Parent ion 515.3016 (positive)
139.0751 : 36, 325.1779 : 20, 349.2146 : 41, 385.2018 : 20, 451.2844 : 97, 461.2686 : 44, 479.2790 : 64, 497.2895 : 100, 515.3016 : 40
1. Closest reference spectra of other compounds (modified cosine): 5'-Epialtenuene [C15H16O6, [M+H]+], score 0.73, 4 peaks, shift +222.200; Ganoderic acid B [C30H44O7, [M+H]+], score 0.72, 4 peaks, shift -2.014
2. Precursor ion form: [M+H-H2O]+
3. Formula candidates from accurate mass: C28H41FN4O5 (-2.3 ppm), C30H44O8 (+2.4 ppm), C22H47F2N4O4PS (+4.7 ppm); 98 CHNOPSFCl formulas within 5 ppm
4. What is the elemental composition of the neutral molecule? C30H44O8
5. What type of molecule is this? Lipids and lipid-like molecules / Prenol lipids
6. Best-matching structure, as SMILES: C(C(=O)CC(C)C1CC(=O)C2(C)C3=C(C(=O)C(O)C12C)C1(C)CCC(O)C(C)(C)C1CC3O)C(C)C(=O)O
7. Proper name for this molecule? Ganoderic Acid G
8. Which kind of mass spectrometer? Orbitrap ID-X
9. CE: NCE 20
